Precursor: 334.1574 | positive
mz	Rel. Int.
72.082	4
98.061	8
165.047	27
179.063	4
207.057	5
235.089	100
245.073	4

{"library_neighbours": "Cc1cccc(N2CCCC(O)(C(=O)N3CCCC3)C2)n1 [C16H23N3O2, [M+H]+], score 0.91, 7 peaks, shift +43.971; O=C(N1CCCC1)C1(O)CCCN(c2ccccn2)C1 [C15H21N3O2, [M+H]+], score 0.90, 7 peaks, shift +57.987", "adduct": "[M+H]+", "formula": "C17H20FN3O3", "smiles": "O=C(N1CCCC1)C1(O)CCCN(c2nc3cc(F)ccc3o2)C1", "instrument": "Bruker timsTOF Pro 2", "collision_energy": "40 eV"}
